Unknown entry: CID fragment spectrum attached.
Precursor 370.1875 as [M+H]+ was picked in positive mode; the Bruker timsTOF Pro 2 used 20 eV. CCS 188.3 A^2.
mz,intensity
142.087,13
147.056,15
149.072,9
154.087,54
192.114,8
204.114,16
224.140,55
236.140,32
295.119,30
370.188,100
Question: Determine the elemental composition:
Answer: C19H23N5O3
Question: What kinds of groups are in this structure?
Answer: lactam, methoxy, aniline nitrogen, benzene ring, pyrazole
Question: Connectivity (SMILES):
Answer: COCCN1C(=O)CC(CNc2nc3ccccc3o2)C1c1cnn(C)c1
